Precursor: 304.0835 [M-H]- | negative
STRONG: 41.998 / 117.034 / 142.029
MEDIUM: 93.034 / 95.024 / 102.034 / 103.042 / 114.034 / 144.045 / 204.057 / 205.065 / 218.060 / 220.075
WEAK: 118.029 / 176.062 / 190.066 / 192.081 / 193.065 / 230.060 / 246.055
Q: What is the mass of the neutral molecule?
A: 305.0913
Q: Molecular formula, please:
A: C16H11N5O2
Q: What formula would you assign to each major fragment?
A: 142.029 C9H4NO-; 117.034 C8H5O-; 41.998 CNO-
Q: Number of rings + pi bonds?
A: 14
Q: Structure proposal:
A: O=C(Nc1cccc(-c2nn[nH]n2)c1)c1cc2ccccc2o1
Q: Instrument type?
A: Orbitrap ID-X
Q: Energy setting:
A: 60% (normalized)
